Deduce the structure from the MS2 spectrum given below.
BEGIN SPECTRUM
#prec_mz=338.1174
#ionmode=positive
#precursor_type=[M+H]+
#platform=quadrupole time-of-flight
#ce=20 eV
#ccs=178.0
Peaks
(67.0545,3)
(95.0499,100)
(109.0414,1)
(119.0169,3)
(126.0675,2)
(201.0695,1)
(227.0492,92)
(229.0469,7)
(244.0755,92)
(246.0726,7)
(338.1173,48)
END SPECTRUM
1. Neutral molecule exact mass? 337.1096
2. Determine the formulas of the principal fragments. 244.0755 C9H14N3O3S+; 227.0492 C9H11N2O3S+; 119.0169 C4H7O2S+; 95.0499 C6H7O+; 67.0545 C5H7+
3. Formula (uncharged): C15H19N3O4S
4. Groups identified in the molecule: amide; sulfone; furan; pyrazole
5. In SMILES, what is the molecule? O=S1(=O)CCC(n2ncc(C(=O)NCCc3ccco3)c2C)C1
6. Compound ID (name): 1-(1,1-dioxo-1lambda6-thiolan-3-yl)-N-[2-(furan-2-yl)ethyl]-5-methyl-1H-pyrazole-4-carboxamide
